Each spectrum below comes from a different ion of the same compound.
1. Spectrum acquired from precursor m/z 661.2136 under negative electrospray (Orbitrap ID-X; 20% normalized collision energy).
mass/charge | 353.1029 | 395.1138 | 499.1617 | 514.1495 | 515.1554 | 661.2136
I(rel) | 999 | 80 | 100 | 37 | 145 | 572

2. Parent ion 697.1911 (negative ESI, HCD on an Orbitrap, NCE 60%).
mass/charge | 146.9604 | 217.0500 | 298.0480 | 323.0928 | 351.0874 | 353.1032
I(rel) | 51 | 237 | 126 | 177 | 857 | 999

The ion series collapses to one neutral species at 662.2209 from 661.2136 as [M-H]-, 662.2217 from 697.1911 as [M+Cl]-.
Q: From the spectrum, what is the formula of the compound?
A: C32H38O15
Q: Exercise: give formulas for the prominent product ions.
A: from the [M-H]- precursor, 515.1554 C26H27O11-; 514.1495 C26H26O11-; 499.1617 C26H27O10-; 395.1138 C22H19O7-; 353.1029 C20H17O6-
Q: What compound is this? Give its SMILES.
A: CC(C)=CCc1c(OC2OC(CO)C(O)C(O)C2O)cc(O)c2c(=O)c(OC3OC(C)C(O)C(O)C3O)c(-c3ccc(O)cc3)oc12
Q: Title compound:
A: Epimedoside A
Q: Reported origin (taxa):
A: Epimedium diphyllum, Vancouveria hexandra, Epimedium sagittatum, among others
